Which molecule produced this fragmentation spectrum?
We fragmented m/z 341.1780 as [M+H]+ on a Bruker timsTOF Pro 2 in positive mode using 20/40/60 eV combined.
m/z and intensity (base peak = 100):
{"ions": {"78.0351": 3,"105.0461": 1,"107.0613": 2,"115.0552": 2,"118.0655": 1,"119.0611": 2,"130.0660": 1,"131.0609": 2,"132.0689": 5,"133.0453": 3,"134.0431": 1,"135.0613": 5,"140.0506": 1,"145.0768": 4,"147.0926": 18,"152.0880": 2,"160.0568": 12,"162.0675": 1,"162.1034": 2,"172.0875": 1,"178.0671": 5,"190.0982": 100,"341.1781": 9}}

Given [M+H]+, one obtains M = 341.1780 - 1.0073 = 340.1707 Da.
Considering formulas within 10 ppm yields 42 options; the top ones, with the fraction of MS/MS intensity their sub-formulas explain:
C16H22F2N4O2 -1.1 ppm, 97%
C19H21FN4O +2.3 ppm, 96%
C11H20N10O3 -3.7 ppm, 89%
C14H24N6O2S +7.6 ppm, 79%
C16H25FN4OS -7.6 ppm, 96%
In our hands C19H21FN4O and C16H22F2N4O2 covered the product ions equally; we went with C19H21FN4O (+2.3 ppm, RDBE 11).
Key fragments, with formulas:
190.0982 C10H12N3O+, loss of C9H10FN
178.0671 C10H9FNO+, loss of C9H13N3
160.0568 C10H7FN+, loss of C9H15N3O
135.0613 C9H8F+, loss of C10H14N4O
Product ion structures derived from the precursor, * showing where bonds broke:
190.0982 *C(=O)NC1CCN(c2ccccn2)C1
178.0671 *C(=O)N1CCc2cc(F)ccc2C1
135.0613 *CCc1cc(F)ccc1C*
The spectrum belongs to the C19H21FN4O compound O=C(NC1CCN(c2ccccn2)C1)N1CCc2cc(F)ccc2C1.
The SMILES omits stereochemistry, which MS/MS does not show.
